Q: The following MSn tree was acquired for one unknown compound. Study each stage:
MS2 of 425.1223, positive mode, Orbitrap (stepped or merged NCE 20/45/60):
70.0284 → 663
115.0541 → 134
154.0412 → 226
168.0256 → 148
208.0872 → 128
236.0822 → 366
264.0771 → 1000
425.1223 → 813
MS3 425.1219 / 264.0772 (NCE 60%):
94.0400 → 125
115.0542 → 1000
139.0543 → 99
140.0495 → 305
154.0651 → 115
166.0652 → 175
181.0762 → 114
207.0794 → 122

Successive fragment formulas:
C22H16F3N4O2+, minus C7H6F3N gives C15H10N3O2+
Question: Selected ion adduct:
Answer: [M+H]+
Question: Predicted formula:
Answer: C22H15F3N4O2
Question: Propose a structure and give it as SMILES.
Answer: Nc1nccc(Oc2ccc3c(C(=O)Nc4cccc(C(F)(F)F)c4)cccc3c2)n1
